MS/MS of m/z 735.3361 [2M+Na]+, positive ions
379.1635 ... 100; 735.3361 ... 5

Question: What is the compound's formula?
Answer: C20H24N2O4
Question: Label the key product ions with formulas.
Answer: 379.1635 C20H24N2NaO4+
Question: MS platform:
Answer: Bruker timsTOF Pro 2
Question: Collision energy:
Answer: 20 eV
Question: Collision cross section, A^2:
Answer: 266.7
